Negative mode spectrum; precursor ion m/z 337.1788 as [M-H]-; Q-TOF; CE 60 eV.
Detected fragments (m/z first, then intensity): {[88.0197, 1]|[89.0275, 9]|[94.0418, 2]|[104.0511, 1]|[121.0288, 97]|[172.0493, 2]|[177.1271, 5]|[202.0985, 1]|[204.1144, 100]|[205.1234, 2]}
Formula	C18H22N6O
Smiles	O=C(Nc1cc(CC2CCCCC2)n[nH]1)c1ccc2nnn(C)c2c1
Name	N-[3-(cyclohexylmethyl)-1H-pyrazol-5-yl]-1-methyl-1H-1,2,3-benzotriazole-6-carboxamide
